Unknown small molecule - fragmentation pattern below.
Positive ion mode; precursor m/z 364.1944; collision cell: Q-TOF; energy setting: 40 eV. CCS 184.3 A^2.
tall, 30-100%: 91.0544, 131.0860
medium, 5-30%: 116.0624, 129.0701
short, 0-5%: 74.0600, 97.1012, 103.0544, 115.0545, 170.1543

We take [M+H]+, so the intact neutral weighs 364.1944 - 1.0073 = 363.1871 Da.
Mass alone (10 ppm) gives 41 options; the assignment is C20H29NO3S, error +0.9 ppm, RDBE 7.
So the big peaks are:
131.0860 C10H11+, loss of C10H19NO3S
129.0701 C10H9+, loss of C10H21NO3S
116.0624 C9H8+, loss of C11H22NO3S
115.0545 C9H7+, loss of C11H23NO3S
97.1012 C7H13+, loss of C13H17NO3S
91.0544 C7H7+, loss of C13H23NO3S; benzyl/tropylium
74.0600 C3H8NO+, loss of C17H22O2S
Give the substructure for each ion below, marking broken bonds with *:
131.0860 *Cc1ccccc1C1CC1
129.0701 *Cc1ccccc1C1CC1
116.0624 *c1ccccc1C1CC1
115.0545 *c1ccccc1C1CC1
What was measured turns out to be CC1CCCCC1NC(=O)C(C)S(=O)(=O)Cc1ccccc1C1CC1, i.e. C20H29NO3S.
